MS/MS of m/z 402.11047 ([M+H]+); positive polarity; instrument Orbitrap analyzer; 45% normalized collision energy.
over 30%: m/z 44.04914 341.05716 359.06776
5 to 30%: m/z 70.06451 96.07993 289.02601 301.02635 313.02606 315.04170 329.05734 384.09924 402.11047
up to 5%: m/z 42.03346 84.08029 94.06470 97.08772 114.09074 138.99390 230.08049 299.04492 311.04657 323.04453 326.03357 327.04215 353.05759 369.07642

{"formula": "C21H20ClNO5", "fragments": "359.06776 C19H16ClO5+, 341.05716 C19H14ClO4+, 315.04170 C17H12ClO4+, 70.06451 C4H8N+, 44.04914 C2H6N+", "diagnostic_ions": "70.06451 = pyrrolinium (proline/pyrrolidine immonium)", "class": "Phenylpropanoids and polyketides > Flavonoids > Flavones", "smiles": "CN1CCC(c2c(O)cc(O)c3c(=O)cc(-c4ccccc4Cl)oc23)C1CO", "name": "riviciclib"}
